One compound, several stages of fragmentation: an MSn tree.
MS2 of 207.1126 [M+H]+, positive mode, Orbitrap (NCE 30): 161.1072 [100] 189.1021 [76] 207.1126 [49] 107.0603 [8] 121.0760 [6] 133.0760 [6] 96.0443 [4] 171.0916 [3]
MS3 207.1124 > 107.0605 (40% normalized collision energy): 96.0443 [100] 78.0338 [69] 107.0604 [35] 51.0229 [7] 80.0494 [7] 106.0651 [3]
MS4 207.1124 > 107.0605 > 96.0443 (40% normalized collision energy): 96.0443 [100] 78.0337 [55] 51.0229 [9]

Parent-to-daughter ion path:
C11H15N2O2+ -(C5H8O2)-> C6H7N2+
1. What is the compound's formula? C11H14N2O2
2. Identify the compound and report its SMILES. O=C(O)C1CCCN(c2ccccn2)C1
